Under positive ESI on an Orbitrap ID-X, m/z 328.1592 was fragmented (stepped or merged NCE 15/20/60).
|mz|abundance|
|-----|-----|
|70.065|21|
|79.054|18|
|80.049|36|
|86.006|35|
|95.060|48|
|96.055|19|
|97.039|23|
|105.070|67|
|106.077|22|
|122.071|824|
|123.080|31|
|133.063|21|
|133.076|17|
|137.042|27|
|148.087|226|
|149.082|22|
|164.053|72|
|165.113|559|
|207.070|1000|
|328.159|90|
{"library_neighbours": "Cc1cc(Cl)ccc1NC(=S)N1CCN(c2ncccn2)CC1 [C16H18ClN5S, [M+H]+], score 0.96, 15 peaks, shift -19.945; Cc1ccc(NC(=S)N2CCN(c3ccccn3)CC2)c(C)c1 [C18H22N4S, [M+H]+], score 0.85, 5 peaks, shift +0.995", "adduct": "[M+H]+", "candidate_formulas": "C17H21N5S (+0.5 ppm), C12H24F2N3O3P (-1.3 ppm), C14H22FN5OS (-3.0 ppm), C14H28ClFNO2P (-3.4 ppm); 15 CHNOPSFCl formulas within 5 ppm", "formula": "C17H21N5S", "rdbe": "10", "smiles": "Cc1cc(C)cc(NC(=S)N2CCN(c3ncccn3)CC2)c1"}
